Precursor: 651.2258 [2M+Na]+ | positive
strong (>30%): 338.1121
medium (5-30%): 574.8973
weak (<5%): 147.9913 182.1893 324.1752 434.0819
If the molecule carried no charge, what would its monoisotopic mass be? 314.1179
Candidate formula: C16H15FN4O2
Structure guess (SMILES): Cc1ccc(-c2ncco2)cc1NC(=O)c1cnn(CCF)c1
Q: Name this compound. 1-(2-fluoroethyl)-N-[2-methyl-5-(1,3-oxazol-2-yl)phenyl]-1H-pyrazole-4-carboxamide
Instrument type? Bruker timsTOF Pro 2
Energy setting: 20/40/60 eV combined
Collision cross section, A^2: 287.8
